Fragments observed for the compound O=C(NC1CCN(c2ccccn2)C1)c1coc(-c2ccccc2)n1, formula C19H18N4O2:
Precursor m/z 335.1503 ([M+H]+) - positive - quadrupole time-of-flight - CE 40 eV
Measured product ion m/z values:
(78.0342,0.15) C5H4N+, (95.0608,0.04) C5H7N2+, (107.0607,0.39) C6H7N2+, (116.0499,0.19) C8H6N+, (118.0654,0.04) C8H8N+, (119.0606,0.17) C7H7N2+, (130.0653,0.06) C9H8N+, (131.0620,0.06) C8H7N2+, (132.0684,0.25) C8H8N2+, (144.0447,0.09) C9H6NO+, (145.0765,0.12) C9H9N2+, (146.0604,0.05) C9H8NO+, (147.0919,1.00) C9H11N2+, (172.0397,0.46) C10H6NO2+, (190.0978,0.08) C10H12N3O+, (335.1503,0.06) C19H19N4O2+
CCS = 185.2
